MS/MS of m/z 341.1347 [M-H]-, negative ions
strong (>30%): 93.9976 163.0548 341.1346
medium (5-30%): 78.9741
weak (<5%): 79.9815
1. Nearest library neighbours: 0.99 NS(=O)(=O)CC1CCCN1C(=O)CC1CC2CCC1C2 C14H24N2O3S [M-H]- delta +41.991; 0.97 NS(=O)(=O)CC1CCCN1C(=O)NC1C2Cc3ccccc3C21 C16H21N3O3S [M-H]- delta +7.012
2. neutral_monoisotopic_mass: 342.1413
3. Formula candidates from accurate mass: C16H23FN2O3S (+1.9 ppm), C12H22N8S2 (+3.2 ppm), C11H18N8O5 (+5.7 ppm), C21H23ClO2 (+9.7 ppm); 64 CHNOPSFCl formulas within 10 ppm
4. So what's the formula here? C16H23FN2O3S
5. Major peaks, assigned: 163.0548 C5H11N2O2S-; 93.9976 CH4NO2S-; 78.9741 HNO2S-
6. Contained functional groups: amide; sulfonamide; benzene ring; pyrrolidine; aryl fluoride
7. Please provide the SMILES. CC(CC(=O)N1CCCC1CS(N)(=O)=O)Cc1cccc(F)c1
8. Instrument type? Bruker timsTOF Pro 2
9. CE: stepped 20/40/60 eV
10. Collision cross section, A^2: 180.8
